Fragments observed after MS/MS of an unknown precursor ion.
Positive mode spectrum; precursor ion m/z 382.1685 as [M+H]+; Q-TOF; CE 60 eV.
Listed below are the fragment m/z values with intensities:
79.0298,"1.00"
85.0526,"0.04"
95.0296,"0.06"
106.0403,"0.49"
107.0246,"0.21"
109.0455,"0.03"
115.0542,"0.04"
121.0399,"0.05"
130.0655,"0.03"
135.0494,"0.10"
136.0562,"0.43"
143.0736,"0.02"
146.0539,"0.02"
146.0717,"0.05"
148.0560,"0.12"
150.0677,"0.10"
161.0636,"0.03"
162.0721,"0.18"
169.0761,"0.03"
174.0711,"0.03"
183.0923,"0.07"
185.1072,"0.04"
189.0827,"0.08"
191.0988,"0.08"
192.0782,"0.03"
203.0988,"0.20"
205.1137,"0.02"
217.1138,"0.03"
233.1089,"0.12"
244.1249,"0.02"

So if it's [M+H]+, the molecule itself is 382.1685 - 1.0073 = 381.1612 Da.
Tolerance 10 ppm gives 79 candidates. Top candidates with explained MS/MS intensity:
C17H21F2N5O3 -0.1 ppm, 97%
C18H25FN3O3P -1.4 ppm, 97%
C19H25ClFN3O2 -1.9 ppm, 97%
C20H20FN5O2 +2.9 ppm, 100%
C15H21ClFN9 +5.2 ppm, 99%
Fragment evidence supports C20H20FN5O2 and C15H21ClFN9 equally; accepted formula C20H20FN5O2 at +2.9 ppm with RDBE 13.
Formulas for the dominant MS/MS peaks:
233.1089 C13H14FN2O+, loss of C7H7N3O
203.0988 C12H12FN2+, loss of C8H9N3O2
191.0988 C11H12FN2+, loss of C9H9N3O2
189.0827 C11H10FN2+, loss of C9H11N3O2
107.0246 C5H3N2O+, loss of C15H18FN3O
106.0403 C5H4N3+, loss of C15H17FN2O2
95.0296 C6H4F+, loss of C14H17N5O2
Correct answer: Cc1nn(-c2ccccc2F)c(C)c1C1COCCN1C(=O)c1cnccn1 with formula C20H20FN5O2
